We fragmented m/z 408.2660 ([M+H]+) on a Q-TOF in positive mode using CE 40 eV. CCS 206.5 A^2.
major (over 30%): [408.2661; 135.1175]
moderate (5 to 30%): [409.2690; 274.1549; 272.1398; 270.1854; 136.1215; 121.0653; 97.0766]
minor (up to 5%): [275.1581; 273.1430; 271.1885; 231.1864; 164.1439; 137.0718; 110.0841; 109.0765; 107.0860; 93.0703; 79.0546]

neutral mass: 407.2573
precursor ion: C25H34N3O2+
fragments: 274.1549 C15H20N3O2+; 272.1398 C15H18N3O2+; 135.1175 C10H15+
formula: C25H33N3O2
rdbe: 11
groups: amide, methoxy, benzene ring, imidazole
smiles: COc1cccc(CN(C(=O)Cn2cc(C)nc2C)C23CC4CC(CC(C4)C2)C3)c1
